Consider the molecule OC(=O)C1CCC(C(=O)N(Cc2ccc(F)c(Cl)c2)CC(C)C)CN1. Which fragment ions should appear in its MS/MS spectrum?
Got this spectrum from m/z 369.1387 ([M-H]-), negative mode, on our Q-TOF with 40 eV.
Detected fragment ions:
83.0509, 0.16 "C5H7O-" / 110.0619, 0.38 / 128.9908, 0.98 "C6H3ClF-" / 140.1074, 0.08 "C8H14NO-"
157.0222, 0.29 "C8H7ClF-" / 158.0971, 0.20 "C11H12N-" / 171.0390, 0.17 / 178.1042, 1.00 "C11H13FN-"
200.0276, 0.17 / 214.0801, 0.14 "C11H14ClFN-" / 240.0608, 0.38 "C12H12ClFNO-" / 269.0859, 0.10 "C13H15ClFN2O-"
CCS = 189.1
